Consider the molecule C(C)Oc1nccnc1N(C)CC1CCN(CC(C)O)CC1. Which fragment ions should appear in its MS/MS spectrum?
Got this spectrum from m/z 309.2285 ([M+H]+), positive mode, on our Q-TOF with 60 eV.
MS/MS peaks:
68.049,37
69.044,34
69.070,59
70.065,110
77.039,26
79.054,47
81.045,30
81.071,50
82.065,58
94.065,38
96.081,29
97.039,36
98.097,1000
102.091,48
108.081,24
109.089,38
122.070,33
138.067,50
138.129,35
156.139,537
CCS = 176.7
